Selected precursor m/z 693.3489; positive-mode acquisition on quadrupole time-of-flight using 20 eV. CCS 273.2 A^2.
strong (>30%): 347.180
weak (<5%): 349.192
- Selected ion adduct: [2M+H]+
- Mass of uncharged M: 346.1715
- MolecularFormula: C19H26N2O2S
